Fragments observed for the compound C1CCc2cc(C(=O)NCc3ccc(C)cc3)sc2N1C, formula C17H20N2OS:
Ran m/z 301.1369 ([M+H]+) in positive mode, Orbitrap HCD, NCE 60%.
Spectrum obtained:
- strong (over 30%): 105.070 152.053 180.048
- medium (5 to 30%): 79.054 103.054 126.037 133.065 153.060 154.067 195.059 196.066
